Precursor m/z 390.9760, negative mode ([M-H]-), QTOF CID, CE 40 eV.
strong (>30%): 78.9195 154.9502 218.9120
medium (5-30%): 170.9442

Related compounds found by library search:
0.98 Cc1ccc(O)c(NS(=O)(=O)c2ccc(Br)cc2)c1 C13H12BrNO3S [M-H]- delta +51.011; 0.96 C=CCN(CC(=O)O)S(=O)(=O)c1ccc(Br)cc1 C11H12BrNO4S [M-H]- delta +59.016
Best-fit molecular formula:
C16H13BrN2O3S
Which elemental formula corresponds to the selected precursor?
C16H12BrN2O3S-
Top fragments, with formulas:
218.9120 C6H4BrO2S-, 154.9502 C6H4Br-, 78.9195 Br-
Peaks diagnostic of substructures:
78.9195 = bromide
Suggested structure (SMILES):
Cc1noc(-c2ccccc2)c1NS(=O)(=O)c1ccc(Br)cc1
